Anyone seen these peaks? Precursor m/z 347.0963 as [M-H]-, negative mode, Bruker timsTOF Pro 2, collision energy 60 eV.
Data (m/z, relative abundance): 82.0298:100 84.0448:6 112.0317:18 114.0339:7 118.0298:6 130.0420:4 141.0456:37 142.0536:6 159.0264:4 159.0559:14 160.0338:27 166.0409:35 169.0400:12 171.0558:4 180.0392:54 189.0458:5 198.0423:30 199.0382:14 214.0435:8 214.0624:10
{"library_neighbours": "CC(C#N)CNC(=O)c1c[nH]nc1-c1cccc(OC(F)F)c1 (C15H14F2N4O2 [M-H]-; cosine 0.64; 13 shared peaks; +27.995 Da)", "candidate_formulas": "C16H14F2N4O3 (+0.5 ppm), C10H15F2N8O2P (+3.5 ppm), C14H14ClFN8 (+6.3 ppm); 101 CHNOPSFCl formulas within 10 ppm", "formula": "C16H14F2N4O3", "fragments": "166.0409 C10H4N3-, 141.0456 C9H5N2-, 82.0298 C4H4NO-", "smiles": "Cc1cc(CNC(=O)c2c[nH]nc2-c2cccc(OC(F)F)c2)no1"}
